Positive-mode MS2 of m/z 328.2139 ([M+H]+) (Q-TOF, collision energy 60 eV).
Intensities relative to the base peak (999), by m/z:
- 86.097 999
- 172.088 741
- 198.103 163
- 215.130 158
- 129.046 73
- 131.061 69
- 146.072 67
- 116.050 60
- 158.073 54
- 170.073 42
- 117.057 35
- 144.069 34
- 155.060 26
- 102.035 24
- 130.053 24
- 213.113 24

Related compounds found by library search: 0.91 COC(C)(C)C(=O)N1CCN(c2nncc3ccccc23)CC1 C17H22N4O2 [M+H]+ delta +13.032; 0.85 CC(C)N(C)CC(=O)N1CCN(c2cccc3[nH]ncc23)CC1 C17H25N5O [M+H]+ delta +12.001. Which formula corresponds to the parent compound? C18H25N5O. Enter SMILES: CC(C)N(C)CC(=O)N1CCN(c2nncc3ccccc23)CC1. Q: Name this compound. 2-[methyl(propan-2-yl)amino]-1-[4-(phthalazin-1-yl)piperazin-1-yl]ethan-1-one.
